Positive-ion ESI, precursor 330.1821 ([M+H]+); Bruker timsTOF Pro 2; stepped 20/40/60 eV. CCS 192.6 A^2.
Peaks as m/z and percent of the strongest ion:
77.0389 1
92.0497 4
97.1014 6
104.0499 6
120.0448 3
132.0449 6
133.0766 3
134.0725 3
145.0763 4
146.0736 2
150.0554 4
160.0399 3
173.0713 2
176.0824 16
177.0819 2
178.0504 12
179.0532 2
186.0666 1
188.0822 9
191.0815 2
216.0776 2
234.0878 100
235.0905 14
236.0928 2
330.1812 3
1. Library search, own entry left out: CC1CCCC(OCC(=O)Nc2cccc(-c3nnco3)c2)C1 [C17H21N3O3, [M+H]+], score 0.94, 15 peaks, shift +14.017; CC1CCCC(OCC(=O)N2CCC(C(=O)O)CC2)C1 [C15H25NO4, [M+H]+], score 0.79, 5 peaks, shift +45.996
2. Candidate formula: C18H23N3O3
3. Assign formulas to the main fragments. 234.0878 C11H12N3O3+; 188.0822 C10H10N3O+; 176.0824 C9H10N3O+; 132.0449 C8H6NO+; 97.1014 C7H13+
4. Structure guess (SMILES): Cc1nnc(-c2cccc(NC(=O)COC3CCCC(C)C3)c2)o1
